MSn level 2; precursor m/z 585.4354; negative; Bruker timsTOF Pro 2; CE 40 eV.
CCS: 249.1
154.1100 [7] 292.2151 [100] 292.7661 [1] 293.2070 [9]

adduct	[2M-H]-
formula	C15H27N5O
fragments	292.2151 C15H26N5O-; 154.1100 C6H12N5-
name	N-(propan-2-yl)-N-[2-(2H-1,2,3,4-tetrazol-5-yl)ethyl]cyclooctanecarboxamide
smiles	C(=O)(C1CCCCCCC1)N(CCc1nn[nH]n1)C(C)C
